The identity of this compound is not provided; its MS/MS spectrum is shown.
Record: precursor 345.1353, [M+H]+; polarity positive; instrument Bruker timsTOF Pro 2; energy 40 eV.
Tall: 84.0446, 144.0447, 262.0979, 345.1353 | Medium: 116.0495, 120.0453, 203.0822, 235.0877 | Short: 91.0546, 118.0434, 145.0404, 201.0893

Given [M+H]+, one obtains M = 345.1353 - 1.0073 = 344.1280 Da.
Mass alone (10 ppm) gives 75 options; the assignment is C20H16N4O2, error +2.0 ppm, RDBE 15.
Working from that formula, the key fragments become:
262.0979 C16H12N3O+, loss of C4H5NO
235.0877 C15H11N2O+, loss of C5H6N2O
144.0447 C9H6NO+, loss of C11H11N3O
120.0453 C7H6NO+, loss of C13H11N3O
116.0495 C8H6N+, loss of C12H11N3O2
Assign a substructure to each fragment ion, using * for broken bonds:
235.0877 *c1ccc(NC(=O)c2cccc(CC#N)c2)cc1
144.0447 *C(=O)c1cccc(CC#N)c1
116.0495 *c1cccc(CC#N)c1
Confirmed: Cc1cc(=O)[nH]c(-c2ccc(NC(=O)c3cccc(CC#N)c3)cc2)n1 (C20H16N4O2).
